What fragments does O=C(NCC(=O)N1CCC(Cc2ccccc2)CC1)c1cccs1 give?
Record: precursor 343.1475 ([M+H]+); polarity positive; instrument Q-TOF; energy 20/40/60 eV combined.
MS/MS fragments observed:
91.0548 / 5; 110.9905 / 48; 117.0706 / 3; 140.0170 / 5; 168.0119 / 8; 176.1445 / 100
Collision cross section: 188.0
